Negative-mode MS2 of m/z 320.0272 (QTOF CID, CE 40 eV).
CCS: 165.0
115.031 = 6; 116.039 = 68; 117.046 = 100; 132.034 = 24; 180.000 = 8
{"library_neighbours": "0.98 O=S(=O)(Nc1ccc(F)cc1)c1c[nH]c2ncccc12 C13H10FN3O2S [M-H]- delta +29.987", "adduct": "[M-H]-", "neutral_mass": "321.0339", "candidate_formulas": "C22H8ClN (-0.2 ppm), C14H12ClN3O2S (+1.9 ppm), C15H13ClNO3P (+7.2 ppm), C17H8FN3OS (-8.5 ppm), C13H9FN3O4P (+9.4 ppm); 81 CHNOPSFCl formulas within 10 ppm", "formula": "C14H12ClN3O2S", "groups": "aniline nitrogen; sulfonamide; benzene ring; pyridine; aryl chloride", "smiles": "Cc1cc(Cl)ccc1NS(=O)(=O)c1c[nH]c2ncccc12"}
